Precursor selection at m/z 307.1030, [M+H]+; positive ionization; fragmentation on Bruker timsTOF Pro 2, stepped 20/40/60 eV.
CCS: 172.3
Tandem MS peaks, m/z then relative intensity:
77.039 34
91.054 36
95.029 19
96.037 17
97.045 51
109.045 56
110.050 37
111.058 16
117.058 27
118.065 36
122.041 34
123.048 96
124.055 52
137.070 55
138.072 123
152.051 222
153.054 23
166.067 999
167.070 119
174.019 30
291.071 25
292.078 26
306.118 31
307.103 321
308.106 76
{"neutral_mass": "306.0951", "precursor_ion": "C14H16FN4OS+", "fragments": "166.067 C9H9FNO+, 152.051 C8H7FNO+, 138.072 C8H9FN+", "diagnostic_ions": "109.045 = fluorobenzyl, 77.039 = phenyl", "formula": "C14H15FN4OS", "rdbe": "9", "groups": "amide, aniline nitrogen, benzene ring, aryl fluoride", "smiles": "CN(C)c1ccc(C(=O)Nc2nnc(C3CC3)s2)cc1F"}
